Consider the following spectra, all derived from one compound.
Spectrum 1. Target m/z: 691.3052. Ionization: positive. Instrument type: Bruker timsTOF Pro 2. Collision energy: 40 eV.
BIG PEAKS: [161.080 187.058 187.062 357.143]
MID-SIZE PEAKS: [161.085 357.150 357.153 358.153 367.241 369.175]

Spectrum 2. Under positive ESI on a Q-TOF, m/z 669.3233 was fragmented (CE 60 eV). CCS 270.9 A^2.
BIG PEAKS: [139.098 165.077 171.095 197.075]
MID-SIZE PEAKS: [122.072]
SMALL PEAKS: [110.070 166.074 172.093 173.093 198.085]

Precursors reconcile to 334.1580 from 691.3052 as [2M+Na]+; 334.1580 from 669.3233 as [2M+H]+.
{"formula": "C15H22N6OS", "fragments": "from the [2M+Na]+ precursor, 161.080 C6H10N4Na+", "smiles": "CCCc1nc(NC(=O)NCc2nnc3n2CCC3)sc1CC"}
